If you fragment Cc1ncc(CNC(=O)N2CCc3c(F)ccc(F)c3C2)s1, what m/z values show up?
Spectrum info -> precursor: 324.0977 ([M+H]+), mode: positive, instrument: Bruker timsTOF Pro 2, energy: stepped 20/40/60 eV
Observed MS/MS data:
(100.022, 40) C4H6NS+
(112.022, 96) C5H6NS+
(113.030, 212) C5H7NS+
(133.045, 27) C9H6F+
(153.051, 48) C9H7F2+
(155.028, 1000) C6H7N2OS+
(170.078, 50) C9H10F2N+
(178.046, 31) C10H6F2N+
(196.057, 47) C10H8F2NO+
(324.098, 513) C15H16F2N3OS+
